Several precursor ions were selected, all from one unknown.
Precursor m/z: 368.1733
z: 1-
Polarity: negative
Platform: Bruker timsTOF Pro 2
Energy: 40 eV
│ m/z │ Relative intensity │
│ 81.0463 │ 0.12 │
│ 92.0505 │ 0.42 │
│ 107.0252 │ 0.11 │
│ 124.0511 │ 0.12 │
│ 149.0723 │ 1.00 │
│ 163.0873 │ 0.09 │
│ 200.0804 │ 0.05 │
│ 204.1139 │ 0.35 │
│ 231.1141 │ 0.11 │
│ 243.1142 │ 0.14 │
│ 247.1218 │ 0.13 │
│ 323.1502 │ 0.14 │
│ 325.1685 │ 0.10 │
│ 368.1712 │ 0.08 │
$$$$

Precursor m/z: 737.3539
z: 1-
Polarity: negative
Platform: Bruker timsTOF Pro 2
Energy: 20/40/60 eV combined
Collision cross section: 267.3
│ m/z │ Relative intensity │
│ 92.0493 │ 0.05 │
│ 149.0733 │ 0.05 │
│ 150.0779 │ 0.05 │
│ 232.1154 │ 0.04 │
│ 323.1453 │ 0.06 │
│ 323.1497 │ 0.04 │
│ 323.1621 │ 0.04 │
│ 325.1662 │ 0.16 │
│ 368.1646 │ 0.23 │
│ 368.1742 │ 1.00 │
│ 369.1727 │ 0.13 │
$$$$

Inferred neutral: 369.1806 from 368.1733 as [M-H]-; 369.1806 from 737.3539 as [2M-H]-
{"formula": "C19H23N5O3", "fragments": "from the [M-H]- precursor, 323.1502 C18H19N4O2-, 243.1142 C14H15N2O2-, 204.1139 C11H14N3O-, 149.0723 C8H9N2O-, 92.0505 C6H6N-", "smiles": "NC(=O)c1cc(NC(=O)C2CCCN(CC(=O)Nc3ccccc3)C2)c[nH]1"}
